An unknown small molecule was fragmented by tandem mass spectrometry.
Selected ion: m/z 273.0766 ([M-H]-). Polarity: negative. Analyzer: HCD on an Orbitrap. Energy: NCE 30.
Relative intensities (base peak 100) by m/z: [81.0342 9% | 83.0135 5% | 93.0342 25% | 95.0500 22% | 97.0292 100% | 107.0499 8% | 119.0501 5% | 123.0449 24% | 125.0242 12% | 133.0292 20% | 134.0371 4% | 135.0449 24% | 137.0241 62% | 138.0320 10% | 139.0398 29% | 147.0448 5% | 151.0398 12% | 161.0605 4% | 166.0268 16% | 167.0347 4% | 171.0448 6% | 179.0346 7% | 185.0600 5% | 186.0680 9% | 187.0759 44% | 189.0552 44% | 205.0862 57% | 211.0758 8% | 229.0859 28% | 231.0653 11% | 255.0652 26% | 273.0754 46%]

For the [M-H]- case the neutral comes to 273.0766 + 1.0073 = 274.0839 Da.
The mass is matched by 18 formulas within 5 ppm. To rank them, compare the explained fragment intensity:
C15H14O5 -0.9 ppm, 100%
C13H16F2O2S -0.1 ppm, 97%
C9H15N4O4P +2.9 ppm, 88%
C13H16F2O2S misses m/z 211.0758; C15H14O5 gets it as C14H11O2-.
In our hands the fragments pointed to C15H14O5: -0.9 ppm, RDBE 9.
Formulas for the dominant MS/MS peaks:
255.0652 C15H11O4-, loss of water (H2O)
229.0859 C14H13O3-, loss of CO2
205.0862 C12H13O3-, loss of C3O2
187.0759 C12H11O2-, loss of C3H2O3
139.0398 C7H7O3-, loss of C8H6O2
137.0241 C7H5O3-, loss of C8H8O2
123.0449 C7H7O2-, loss of C8H6O3
97.0292 C5H5O2-, loss of C10H8O3
93.0342 C6H5O-, loss of C9H8O4
Give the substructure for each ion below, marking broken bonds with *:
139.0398 *Cc1c(O)cc(O)cc1O*
137.0241 *Cc1c(O)cc(O)cc1O*
93.0342 *c1ccc(O)cc1
Output: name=(+)-Afzelechin; formula=C15H14O5; smiles=Oc1ccc(C2Oc3cc(O)cc(O)c3CC2O)cc1
What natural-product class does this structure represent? Shikimates and Phenylpropanoids / Flavonoids / Flavan-3-ols
